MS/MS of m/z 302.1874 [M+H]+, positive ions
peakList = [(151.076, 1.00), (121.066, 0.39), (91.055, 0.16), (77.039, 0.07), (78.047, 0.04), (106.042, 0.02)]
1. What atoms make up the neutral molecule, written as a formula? C17H23N3O2
2. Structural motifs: methoxy, tertiary amine, benzene ring, pyrrolidine, pyrazole
3. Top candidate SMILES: COc1ccc(CN2CCCC2c2cnn(C)c2)c(OC)c1
4. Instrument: Bruker timsTOF Pro 2
5. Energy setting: 20/40/60 eV combined
6. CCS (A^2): 169.5
